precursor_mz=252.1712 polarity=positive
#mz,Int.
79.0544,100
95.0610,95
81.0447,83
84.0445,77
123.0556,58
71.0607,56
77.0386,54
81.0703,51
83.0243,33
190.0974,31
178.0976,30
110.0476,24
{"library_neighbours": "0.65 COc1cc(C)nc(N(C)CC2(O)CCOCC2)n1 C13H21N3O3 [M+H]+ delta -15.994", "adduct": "[M+H]+", "neutral_mass": "251.1634", "candidate_formulas": "C13H21N3O2 (+2.2 ppm), C10H22FN3O3 (-2.4 ppm), C11H26NO3P (-4.4 ppm), C12H26ClNO2 (-5.1 ppm), C8H22ClN7 (+5.6 ppm)", "formula": "C13H21N3O2", "precursor_ion": "C13H22N3O2+", "fragments": "190.0974 C10H12N3O+, 178.0976 C9H12N3O+, 123.0556 C6H7N2O+, 95.0610 C5H7N2+, 84.0445 C4H6NO+, 81.0703 C6H9+, 81.0447 C4H5N2+, 79.0544 C6H7+", "smiles": "COc1cc(C)nc(N(C)C2CCCCC2O)n1", "instrument": "Bruker timsTOF Pro 2", "collision_energy": "60 eV", "ccs": "156.0"}
